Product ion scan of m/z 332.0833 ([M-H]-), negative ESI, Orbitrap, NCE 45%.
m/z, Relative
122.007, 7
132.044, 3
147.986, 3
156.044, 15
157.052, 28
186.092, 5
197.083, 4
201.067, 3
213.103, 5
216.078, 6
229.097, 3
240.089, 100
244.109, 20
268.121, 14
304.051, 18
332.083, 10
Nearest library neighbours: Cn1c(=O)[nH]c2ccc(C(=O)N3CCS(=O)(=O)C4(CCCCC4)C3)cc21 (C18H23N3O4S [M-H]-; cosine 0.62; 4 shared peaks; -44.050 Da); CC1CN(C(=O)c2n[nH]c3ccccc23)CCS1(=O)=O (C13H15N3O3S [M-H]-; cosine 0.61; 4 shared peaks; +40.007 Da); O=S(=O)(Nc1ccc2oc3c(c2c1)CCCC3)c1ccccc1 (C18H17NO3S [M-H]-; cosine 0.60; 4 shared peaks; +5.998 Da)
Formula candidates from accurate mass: C9H10F3N9O2 (-1.1 ppm), C13H20ClN3O3S (-2.4 ppm), C14H15N5O3S (+3.1 ppm), C12H17F2N5S2 (+3.7 ppm), C13H17ClFN3O4 (+4.2 ppm); 38 CHNOPSFCl formulas within 5 ppm
Give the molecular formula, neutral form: C14H15N5O3S
Best-matching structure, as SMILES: CC1(NC(=O)c2ccc3c(c2)S(=O)(=O)Nc2ncnn2-3)CCC1
